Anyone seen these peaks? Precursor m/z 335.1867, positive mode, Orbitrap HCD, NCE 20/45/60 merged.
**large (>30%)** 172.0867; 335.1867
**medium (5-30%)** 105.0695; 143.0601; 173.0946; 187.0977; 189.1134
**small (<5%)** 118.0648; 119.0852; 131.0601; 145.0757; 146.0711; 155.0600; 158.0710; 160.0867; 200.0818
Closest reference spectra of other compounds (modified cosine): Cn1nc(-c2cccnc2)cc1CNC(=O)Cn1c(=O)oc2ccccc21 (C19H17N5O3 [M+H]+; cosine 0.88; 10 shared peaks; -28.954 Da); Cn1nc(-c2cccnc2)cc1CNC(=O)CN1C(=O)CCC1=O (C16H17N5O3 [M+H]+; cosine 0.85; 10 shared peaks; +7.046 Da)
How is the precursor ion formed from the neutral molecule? [M+H]+
Proposed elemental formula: C20H22N4O
Elemental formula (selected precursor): C20H23N4O+
Assign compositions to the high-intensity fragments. 187.0977 C10H11N4+; 173.0946 C10H11N3+; 172.0867 C10H10N3+; 143.0601 C9H7N2+; 105.0695 C8H9+
What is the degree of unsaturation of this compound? 12
Identify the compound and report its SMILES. C(NC(=O)CCc1ccccc1C)c1ccc(-c2cnn(C)c2)nc1
